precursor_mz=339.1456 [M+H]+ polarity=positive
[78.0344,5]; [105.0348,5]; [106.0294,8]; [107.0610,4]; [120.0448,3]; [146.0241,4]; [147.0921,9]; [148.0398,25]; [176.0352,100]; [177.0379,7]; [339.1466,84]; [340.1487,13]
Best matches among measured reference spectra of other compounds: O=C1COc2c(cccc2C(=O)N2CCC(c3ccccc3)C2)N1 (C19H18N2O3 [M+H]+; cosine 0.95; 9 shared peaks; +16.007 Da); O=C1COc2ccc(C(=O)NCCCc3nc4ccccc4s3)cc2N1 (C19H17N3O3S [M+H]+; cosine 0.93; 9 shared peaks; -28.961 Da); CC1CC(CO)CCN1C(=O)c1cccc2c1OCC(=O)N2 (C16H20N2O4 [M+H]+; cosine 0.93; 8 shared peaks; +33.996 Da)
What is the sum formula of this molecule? C18H18N4O3
Write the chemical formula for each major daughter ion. 176.0352 C9H6NO3+; 148.0398 C8H6NO2+; 147.0921 C9H11N2+
Which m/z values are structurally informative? 105.0348 = benzoyl
Predicted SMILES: O=C1COc2c(cccc2C(=O)NC2CCN(c3ccccn3)C2)N1
Can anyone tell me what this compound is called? 3-oxo-N-[1-(pyridin-2-yl)pyrrolidin-3-yl]-3,4-dihydro-2H-1,4-benzoxazine-8-carboxamide
Instrument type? Bruker timsTOF Pro 2
Energy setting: stepped 20/40/60 eV
Collision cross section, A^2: 184.0
